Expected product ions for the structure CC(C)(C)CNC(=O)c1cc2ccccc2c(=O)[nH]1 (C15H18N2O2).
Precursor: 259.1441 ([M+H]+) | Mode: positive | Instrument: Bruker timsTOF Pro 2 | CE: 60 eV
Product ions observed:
89.039	100
117.034	4
144.045	17	C9H6NO+
CCS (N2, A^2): 162.3
